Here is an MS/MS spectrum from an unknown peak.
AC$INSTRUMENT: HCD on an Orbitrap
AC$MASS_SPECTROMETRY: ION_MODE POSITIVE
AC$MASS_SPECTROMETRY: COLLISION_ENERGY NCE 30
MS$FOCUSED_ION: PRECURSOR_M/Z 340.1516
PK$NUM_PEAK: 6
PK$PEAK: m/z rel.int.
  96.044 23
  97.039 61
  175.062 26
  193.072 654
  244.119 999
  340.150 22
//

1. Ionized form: [M+H]+
2. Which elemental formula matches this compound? C16H17N7O2
3. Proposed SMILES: Cc1cc(C)n2nc(C(=O)N3CCC(Oc4ncccn4)C3)nc2n1
